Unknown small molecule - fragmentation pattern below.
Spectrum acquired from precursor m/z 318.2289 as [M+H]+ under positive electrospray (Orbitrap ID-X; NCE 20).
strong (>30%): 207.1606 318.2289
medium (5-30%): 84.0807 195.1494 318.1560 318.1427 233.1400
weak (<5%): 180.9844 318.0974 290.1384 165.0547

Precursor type [M+H]+; M(neutral) = 318.2289 - 1.0073 = 317.2216 Da.
The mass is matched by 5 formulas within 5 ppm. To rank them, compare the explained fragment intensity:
C17H27N5O +0.2 ppm, 95%
C14H28FN5O2 -3.4 ppm, 26%
C17H35NS2 +1.7 ppm, 22%
C16H31NO5 +4.4 ppm, 18%
C12H27F4N5 +4.3 ppm, 0%
Preferred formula C17H27N5O -- +0.2 ppm, RDBE 7, strongest fragment support.
Product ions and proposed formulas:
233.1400 C12H17N4O+, loss of C5H11N
207.1606 C11H19N4+, loss of C6H9NO
195.1494 C11H19N2O+, loss of C6H9N3
84.0807 C5H10N+, loss of C12H18N4O; tetrahydropyridinium (piperidine type)
Answer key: N-cyclopentyl-3-[methyl(5-methylpyrimidin-2-yl)amino]piperidine-1-carboxamide (C17H27N5O); SMILES Cc1cnc(N(C)C2CCCN(C(=O)NC3CCCC3)C2)nc1
